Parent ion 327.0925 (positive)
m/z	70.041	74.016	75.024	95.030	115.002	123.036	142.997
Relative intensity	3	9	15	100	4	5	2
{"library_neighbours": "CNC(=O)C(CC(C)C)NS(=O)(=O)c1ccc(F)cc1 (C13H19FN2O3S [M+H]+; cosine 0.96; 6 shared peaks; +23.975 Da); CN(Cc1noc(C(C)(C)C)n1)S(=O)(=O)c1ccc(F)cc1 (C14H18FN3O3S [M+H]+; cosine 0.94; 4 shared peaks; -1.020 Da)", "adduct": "[M+H]+", "neutral_mass": "326.0849", "formula": "C13H15FN4O3S", "fragments": "115.002 C5H4FS+; 95.030 C6H4F+", "smiles": "O=S(=O)(c1ccc(F)cc1)N1CCC(O)(Cn2ccnn2)C1", "instrument": "Bruker timsTOF Pro 2", "collision_energy": "60 eV", "ccs": "171.3"}
